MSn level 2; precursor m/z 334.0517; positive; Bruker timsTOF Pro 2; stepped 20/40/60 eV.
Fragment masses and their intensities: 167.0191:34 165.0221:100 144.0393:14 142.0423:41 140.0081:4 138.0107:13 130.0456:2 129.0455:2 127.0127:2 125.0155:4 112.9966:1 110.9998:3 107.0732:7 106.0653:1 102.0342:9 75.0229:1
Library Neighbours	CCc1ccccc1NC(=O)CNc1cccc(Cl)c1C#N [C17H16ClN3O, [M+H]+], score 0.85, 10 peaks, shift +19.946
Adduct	[M+H]+
Formula	C16H13Cl2N3O
Precursor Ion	C16H14Cl2N3O+
Fragments	165.0221 C8H6ClN2+, 142.0423 C7H9ClN+, 138.0107 C7H5ClN+, 107.0732 C7H9N+, 102.0342 C7H4N+
Diagnostic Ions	125.0155 = chlorobenzyl
Groups	amide; aniline nitrogen; nitrile; benzene ring; aryl chloride
Smiles	Cc1c(Cl)cccc1NC(=O)CNc1cccc(Cl)c1C#N
